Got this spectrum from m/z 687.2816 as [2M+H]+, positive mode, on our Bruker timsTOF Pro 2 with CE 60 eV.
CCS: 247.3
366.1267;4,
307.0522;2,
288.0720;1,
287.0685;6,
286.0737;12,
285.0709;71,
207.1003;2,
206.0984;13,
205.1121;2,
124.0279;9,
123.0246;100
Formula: C15H22FN3O3S
Fragments: 123.0246 C7H4FO+
Name: ethyl({[1-(2-fluorobenzoyl)piperidin-4-yl]sulfamoyl})methylamine
Smiles: CCN(C)S(=O)(=O)NC1CCN(C(=O)c2ccccc2F)CC1
